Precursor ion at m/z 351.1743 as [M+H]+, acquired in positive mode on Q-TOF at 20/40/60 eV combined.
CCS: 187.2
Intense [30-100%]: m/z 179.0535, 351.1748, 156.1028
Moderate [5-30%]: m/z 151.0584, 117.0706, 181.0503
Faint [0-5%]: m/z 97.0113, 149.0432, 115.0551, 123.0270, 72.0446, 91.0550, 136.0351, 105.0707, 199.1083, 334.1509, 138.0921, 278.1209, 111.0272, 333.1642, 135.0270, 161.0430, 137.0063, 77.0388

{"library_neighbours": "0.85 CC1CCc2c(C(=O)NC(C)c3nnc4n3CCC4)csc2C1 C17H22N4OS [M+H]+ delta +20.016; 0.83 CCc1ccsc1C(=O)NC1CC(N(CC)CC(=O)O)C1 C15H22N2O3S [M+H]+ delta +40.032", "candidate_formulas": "C18H26N2O3S (+1.7 ppm), C15H24F6O2 (-2.9 ppm), C19H27O4P (+6.6 ppm), C11H26F3N4O3P (-7.0 ppm), C15H30N2O3S2 (-7.9 ppm); 54 CHNOPSFCl formulas within 10 ppm", "formula": "C18H26N2O3S", "smiles": "O1C(CNC(=O)c2csc3c2CCC(C)C3)CCC1C(=O)N(C)C"}
